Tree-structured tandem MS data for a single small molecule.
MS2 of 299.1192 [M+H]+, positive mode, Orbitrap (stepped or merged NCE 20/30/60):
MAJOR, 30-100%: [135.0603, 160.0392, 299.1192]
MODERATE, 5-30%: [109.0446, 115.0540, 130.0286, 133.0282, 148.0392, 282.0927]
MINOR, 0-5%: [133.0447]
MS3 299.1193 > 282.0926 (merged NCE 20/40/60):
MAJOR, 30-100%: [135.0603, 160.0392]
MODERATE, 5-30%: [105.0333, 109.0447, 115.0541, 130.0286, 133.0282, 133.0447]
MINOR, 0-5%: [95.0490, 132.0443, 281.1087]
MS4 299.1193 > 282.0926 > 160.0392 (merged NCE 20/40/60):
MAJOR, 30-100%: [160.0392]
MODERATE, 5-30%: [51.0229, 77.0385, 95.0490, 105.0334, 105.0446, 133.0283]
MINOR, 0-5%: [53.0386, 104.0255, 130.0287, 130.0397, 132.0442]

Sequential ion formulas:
C17H16FN2O2+ -(H3N)-> C17H13FNO2+ -(C8H7F)-> C9H6NO2+
What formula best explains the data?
C17H15FN2O2
Tentative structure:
NC(Cc1cccc(F)c1)CN1C(=O)c2ccccc2C1=O
